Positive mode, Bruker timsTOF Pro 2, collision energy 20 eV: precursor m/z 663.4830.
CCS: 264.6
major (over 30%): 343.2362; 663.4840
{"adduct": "[2M+Na]+", "formula": "C19H32N2O2", "precursor_ion": "C38H64N4NaO4+", "fragments": "343.2362 C19H32N2NaO2+"}
